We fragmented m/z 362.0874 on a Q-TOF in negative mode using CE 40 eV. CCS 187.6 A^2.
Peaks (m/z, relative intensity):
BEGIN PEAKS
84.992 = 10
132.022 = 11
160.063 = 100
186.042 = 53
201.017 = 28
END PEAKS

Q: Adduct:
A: [M-H]-
Q: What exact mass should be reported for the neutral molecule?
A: 363.0943
Q: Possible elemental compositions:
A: C16H12F3N5O2 (+1.0 ppm), C9H20F2N5O4PS (+1.4 ppm), C8H20Cl2FN9S (+6.4 ppm), C11H18F4N3O4P (-6.7 ppm); 105 CHNOPSFCl formulas within 10 ppm
Q: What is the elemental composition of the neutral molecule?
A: C16H12F3N5O2
Q: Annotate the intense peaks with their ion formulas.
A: 201.017 C9H4F3O2-; 186.042 C8H4N5O-; 160.063 C7H6N5-
Q: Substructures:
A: amide; benzene ring; pyridine; trifluoromethyl
Q: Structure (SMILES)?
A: O=C(Cc1ccc(OC(F)(F)F)cc1)Nc1nnc(-c2ccccn2)[nH]1
